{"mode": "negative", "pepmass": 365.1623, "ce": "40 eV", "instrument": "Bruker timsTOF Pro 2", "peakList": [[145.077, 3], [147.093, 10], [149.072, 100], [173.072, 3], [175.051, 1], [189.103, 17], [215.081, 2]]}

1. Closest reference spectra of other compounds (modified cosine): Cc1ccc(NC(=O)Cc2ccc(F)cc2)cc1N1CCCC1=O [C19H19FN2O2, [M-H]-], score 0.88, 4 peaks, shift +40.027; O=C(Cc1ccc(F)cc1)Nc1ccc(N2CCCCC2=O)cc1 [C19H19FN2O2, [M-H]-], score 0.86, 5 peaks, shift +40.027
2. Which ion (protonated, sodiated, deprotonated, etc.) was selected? [M-H]-
3. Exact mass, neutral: 366.1692
4. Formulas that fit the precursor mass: C20H22N4O3 (+1.1 ppm), C14H28Cl2N6O (-1.6 ppm), C10H20F6N8 (-5.3 ppm), C20H22F4N2 (-6.4 ppm), C16H18N10O (+8.4 ppm); 66 CHNOPSFCl formulas within 10 ppm
5. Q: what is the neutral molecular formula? C20H22N4O3
6. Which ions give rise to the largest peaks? 189.103 C11H13N2O-, 149.072 C8H9N2O-, 147.093 C9H11N2-
7. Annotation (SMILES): CC(=O)Nc1cccc2c1CCN(C(=O)Nc1ccc(C)c(C(N)=O)c1)C2
